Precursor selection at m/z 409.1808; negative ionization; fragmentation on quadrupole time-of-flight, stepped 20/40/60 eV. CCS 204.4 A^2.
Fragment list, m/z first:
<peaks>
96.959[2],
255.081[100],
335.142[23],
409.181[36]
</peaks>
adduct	[M-H]-
formula	C20H30N2O5S
fragments	335.142 C17H23N2O3S-; 255.081 C11H15N2O3S-
smiles	c1cc(C(=O)NC2(CC(=O)OC)CCCCC2)ccc1S(=O)(=O)N(C)C(C)C
